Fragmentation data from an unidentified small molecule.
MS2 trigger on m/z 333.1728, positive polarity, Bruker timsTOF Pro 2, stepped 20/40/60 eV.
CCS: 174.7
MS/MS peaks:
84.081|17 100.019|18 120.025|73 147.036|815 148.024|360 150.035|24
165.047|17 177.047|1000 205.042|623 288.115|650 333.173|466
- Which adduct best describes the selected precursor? [M+H]+
- Neutral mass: 332.1649
- Formula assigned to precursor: C17H22FN4O2+
- Fragment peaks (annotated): 288.115 C15H15FN3O2+; 205.042 C10H6FN2O2+; 177.047 C9H6FN2O+; 147.036 C8H4FN2+
- What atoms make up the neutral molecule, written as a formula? C17H21FN4O2
- Substructures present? amide; tertiary amine; benzene ring; pyrimidine; aryl fluoride
- What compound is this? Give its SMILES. CN(C)C(CNC(=O)Cn1cnc2ccc(F)cc2c1=O)C1CC1
- What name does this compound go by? N-[2-cyclopropyl-2-(dimethylamino)ethyl]-2-(6-fluoro-4-oxo-3,4-dihydroquinazolin-3-yl)acetamide
